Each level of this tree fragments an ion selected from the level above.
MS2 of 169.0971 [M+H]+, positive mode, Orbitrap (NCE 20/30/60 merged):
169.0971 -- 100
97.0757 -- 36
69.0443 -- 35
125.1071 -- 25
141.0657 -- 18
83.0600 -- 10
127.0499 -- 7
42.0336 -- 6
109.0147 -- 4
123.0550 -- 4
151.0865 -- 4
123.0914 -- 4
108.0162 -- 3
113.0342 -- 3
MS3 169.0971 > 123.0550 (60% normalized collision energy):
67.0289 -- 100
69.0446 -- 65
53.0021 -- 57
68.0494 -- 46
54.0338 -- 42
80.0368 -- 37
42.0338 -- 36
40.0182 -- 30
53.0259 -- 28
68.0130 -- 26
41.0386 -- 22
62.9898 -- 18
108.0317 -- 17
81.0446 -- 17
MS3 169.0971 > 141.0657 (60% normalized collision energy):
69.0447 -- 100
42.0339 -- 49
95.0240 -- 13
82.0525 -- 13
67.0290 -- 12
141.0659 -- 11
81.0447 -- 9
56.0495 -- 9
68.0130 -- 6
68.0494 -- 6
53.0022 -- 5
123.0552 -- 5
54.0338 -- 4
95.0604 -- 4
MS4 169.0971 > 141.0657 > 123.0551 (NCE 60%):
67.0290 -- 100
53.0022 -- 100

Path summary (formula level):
C8H13N2O2+ -(C2H6O)-> C6H7N2O+
C8H13N2O2+ -(C2H4)-> C6H9N2O2+ -(H2O)-> C6H7N2O+
- MolecularFormula: C8H12N2O2
- Output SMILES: CCc1c(C(=O)O)cnn1CC
- What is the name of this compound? 1,5-diethyl-1H-pyrazole-4-carboxylic acid
